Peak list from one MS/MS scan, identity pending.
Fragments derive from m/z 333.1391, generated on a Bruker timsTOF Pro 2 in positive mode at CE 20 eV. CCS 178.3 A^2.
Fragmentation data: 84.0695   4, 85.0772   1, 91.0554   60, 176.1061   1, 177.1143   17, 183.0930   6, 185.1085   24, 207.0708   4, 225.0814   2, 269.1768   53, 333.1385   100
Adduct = [M+H]+
Formula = C16H20N4O2S
Smiles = c1ccccc1CS(=O)(=O)N1CCN(Cc2cnccn2)CC1
